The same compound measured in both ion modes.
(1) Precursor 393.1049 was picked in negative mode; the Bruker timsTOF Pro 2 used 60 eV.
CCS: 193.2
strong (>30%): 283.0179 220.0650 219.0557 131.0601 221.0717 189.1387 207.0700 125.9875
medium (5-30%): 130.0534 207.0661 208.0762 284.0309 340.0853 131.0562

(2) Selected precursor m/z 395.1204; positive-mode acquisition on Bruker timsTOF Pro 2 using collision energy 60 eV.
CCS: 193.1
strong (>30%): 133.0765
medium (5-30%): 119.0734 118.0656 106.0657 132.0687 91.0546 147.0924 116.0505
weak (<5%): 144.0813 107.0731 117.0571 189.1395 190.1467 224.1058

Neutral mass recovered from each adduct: 394.1122 from 393.1049 as [M-H]-, 394.1131 from 395.1204 as [M+H]+.
{"formula": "C19H23ClN2O3S", "fragments": "from the [M+H]+ precursor, 133.0765 C8H9N2+, 132.0687 C8H8N2+, 119.0734 C8H9N+, 118.0656 C8H8N+, 106.0657 C7H8N+", "name": "N-(2-butyl-2,3-dihydro-1H-isoindol-4-yl)-2-chloro-5-methoxybenzene-1-sulfonamide", "smiles": "CCCCN1Cc2cccc(NS(=O)(=O)c3cc(OC)ccc3Cl)c2C1"}
